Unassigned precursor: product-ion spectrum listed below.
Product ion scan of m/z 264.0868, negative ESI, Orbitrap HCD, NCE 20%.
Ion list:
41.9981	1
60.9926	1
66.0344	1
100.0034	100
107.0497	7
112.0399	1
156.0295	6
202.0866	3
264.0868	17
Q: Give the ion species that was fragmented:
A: [M-H]-
Q: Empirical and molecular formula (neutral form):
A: C13H15NO5
Q: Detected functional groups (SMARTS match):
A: carboxylic acid, alcohol, carbamate, benzene ring, pyrrolidine
Q: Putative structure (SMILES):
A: O=C(O)C1C(O)CCN1C(=O)OCc1ccccc1
